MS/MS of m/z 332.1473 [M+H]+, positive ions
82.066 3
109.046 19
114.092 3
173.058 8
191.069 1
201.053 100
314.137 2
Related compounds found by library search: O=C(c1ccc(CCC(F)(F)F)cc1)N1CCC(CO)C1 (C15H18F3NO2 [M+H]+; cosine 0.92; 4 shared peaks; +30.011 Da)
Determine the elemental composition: C16H20F3NO3
Q: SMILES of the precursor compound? COC1CC(CO)N(C(=O)c2ccc(CCC(F)(F)F)cc2)C1
MS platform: Bruker timsTOF Pro 2
Collision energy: 40 eV
Collision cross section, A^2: 176.9
